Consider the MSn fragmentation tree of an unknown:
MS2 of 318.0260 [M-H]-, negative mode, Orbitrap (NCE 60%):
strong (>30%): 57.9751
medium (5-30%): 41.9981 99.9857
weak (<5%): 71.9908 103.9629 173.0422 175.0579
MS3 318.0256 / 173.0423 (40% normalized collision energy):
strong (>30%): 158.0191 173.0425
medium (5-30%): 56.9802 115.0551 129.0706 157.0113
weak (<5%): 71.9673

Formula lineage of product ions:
C15H12NO3S2-, minus C4H3NO3S gives C11H9S-
FORMULA: C15H13NO3S2
SMILES: CC(=Cc1ccccc1)C=C1SC(=S)N(CC(=O)O)C1=O
NAME: Epalrestate
